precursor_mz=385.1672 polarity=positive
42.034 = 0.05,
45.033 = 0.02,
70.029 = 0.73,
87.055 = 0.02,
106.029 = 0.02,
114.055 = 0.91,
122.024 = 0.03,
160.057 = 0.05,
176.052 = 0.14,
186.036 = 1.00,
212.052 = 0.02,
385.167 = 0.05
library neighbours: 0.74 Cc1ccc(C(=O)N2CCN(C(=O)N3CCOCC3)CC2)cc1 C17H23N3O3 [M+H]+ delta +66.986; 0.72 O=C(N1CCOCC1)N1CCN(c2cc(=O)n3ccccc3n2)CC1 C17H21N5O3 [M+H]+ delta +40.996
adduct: [M+H]+
formula: C17H22F2N4O4
fragments: 186.036 C8H6F2NO2+; 114.055 C5H8NO2+; 70.029 C3H4NO+
rdbe: 8
smiles: O=C(c1ccnc(OCC(F)F)c1)N1CCN(C(=O)N2CCOCC2)CC1
instrument: Orbitrap ID-X
collision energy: NCE 45%
